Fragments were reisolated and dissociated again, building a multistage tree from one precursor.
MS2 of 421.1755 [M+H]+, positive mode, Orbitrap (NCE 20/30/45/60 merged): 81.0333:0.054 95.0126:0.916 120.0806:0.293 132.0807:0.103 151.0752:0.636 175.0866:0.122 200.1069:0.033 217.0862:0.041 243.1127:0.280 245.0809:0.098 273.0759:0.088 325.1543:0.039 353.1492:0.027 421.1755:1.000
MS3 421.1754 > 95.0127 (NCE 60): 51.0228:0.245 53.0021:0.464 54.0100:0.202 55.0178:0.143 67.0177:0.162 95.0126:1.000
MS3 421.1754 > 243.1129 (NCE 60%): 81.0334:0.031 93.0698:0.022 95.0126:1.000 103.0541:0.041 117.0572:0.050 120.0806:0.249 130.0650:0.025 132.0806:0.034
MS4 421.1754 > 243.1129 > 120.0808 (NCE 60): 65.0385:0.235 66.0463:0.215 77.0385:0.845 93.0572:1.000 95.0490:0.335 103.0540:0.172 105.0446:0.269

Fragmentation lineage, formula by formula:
C24H25N2O5+ -(C19H22N2O3)-> C5H3O2+
C24H25N2O5+ -(C10H10O3)-> C14H15N2O2+ -(C6H5NO2)-> C8H10N+
Candidate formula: C24H24N2O5. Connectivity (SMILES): c12ccc(NC(=O)Cc3ccc(OC)c(OC)c3)cc1CN(C(=O)c1ccco1)CC2.
